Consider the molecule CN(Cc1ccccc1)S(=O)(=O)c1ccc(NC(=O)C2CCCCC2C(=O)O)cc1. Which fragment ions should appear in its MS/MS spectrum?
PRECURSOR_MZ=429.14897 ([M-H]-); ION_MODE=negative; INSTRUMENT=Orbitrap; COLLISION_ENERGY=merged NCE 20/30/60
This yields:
91.04278:4 92.05049:7 107.03777:32 153.05552:20 155.00487:60 184.03140:5 275.08586:100 429.15084:9
